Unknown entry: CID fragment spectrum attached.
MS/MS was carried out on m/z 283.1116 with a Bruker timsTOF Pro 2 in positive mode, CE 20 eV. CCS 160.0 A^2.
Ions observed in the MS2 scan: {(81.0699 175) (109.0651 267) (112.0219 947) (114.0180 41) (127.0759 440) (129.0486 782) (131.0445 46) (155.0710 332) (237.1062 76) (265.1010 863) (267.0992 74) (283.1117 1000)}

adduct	[M+H]+
neutral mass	282.1038
precursor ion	C13H19N2O3S+
fragments	265.1010 C13H17N2O2S+; 155.0710 C8H11O3+; 129.0486 C5H9N2S+; 127.0759 C7H11O2+; 112.0219 C5H6NS+
neutral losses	H2O (water) to 265.1010
formula	C13H18N2O3S
rdbe	6
groups	carboxylic acid, amide, thiazole
smiles	Cc1csc(CNC(=O)C2CCCC(C(=O)O)C2)n1
